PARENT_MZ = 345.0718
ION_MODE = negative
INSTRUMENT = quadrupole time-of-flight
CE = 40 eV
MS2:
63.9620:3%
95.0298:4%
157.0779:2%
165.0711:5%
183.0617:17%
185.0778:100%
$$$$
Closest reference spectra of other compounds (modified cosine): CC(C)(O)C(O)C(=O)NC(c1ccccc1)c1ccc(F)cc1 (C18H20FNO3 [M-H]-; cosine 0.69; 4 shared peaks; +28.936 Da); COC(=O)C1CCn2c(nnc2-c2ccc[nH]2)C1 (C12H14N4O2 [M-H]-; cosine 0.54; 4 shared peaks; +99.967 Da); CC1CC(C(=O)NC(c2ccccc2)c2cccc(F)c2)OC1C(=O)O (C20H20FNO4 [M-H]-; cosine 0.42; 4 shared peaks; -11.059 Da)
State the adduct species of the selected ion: [M-H]-
Monoisotopic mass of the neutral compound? 346.0787
So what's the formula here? C17H15FN2O3S
Which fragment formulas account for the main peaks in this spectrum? 185.0778 C13H10F-; 183.0617 C13H8F-; 165.0711 C13H9-
Detected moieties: sulfonamide, benzene ring, aryl fluoride
Tentative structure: C(NS(=O)(=O)Cc1ccon1)(c1ccccc1)c1cccc(F)c1
